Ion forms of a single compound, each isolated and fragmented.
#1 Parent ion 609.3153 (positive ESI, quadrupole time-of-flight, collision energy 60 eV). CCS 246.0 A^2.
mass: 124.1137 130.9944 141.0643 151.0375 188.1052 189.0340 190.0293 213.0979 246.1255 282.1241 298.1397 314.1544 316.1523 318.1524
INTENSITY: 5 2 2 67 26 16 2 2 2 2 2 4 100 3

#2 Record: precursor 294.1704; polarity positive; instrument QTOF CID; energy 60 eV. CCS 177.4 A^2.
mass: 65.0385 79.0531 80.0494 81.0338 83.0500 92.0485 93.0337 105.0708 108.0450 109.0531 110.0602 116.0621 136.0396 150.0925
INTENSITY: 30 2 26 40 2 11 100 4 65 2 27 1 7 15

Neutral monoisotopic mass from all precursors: 293.1630 from 609.3153 as [2M+Na]+, 293.1631 from 294.1704 as [M+H]+.
Based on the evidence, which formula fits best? C16H23NO4. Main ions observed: from the [2M+Na]+ precursor, 316.1523 C16H23NNaO4+; 188.1052 C10H15NNaO+; 151.0375 C6H8NaO3+; 124.1137 C8H14N+. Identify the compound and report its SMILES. CCC(C)Oc1cccc(NC(=O)CC(C)(C)C(=O)O)c1.
